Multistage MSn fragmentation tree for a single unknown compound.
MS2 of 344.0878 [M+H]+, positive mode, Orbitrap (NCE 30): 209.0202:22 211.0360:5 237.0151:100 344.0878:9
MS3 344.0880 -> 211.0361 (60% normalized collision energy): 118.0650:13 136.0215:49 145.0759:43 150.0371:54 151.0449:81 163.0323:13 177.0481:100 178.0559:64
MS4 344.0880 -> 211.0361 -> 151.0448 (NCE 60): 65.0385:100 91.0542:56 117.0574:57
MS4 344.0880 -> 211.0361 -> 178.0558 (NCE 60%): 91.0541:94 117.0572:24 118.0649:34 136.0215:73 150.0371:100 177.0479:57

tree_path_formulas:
C17H18N3OS2+ -(C8H7NO)-> C9H11N2S2+ -(CH2NS)-> C8H9NS+
C17H18N3OS2+ -(C8H7NO)-> C9H11N2S2+ -(HS)-> C9H10N2S+
Formula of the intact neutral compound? C17H17N3OS2. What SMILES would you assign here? Cc1ccccc1NC(=O)CSc1ncnc2sc(C)c(C)c12.
